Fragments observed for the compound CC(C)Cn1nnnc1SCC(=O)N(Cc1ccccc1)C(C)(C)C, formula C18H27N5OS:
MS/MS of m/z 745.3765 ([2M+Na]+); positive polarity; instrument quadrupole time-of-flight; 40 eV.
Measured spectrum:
Peak m/z | 384.184 | 356.177 | 300.115 | 258.093 | 202.030
RA | 1000 | 172 | 23 | 37 | 48
label | C18H27N5NaOS+ | - | - | C13H17NNaOS+ | C9H9NNaOS+
Collision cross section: 279.1
